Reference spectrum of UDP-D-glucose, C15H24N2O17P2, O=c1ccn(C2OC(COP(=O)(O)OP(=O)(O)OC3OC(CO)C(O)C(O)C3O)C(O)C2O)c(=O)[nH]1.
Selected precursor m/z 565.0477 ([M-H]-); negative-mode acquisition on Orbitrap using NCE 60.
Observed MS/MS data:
78.959; 1000 (O3P-) | 96.970; 412 (H2O4P-) | 158.925; 185 (HO6P2-) | 111.020; 100 (C4H3N2O2-) | 241.011; 50 (C6H10O8P-) | 138.980; 42 (C2H4O5P-) | 150.980; 36 (C3H4O5P-) | 272.956; 29 (C5H7O9P2-)
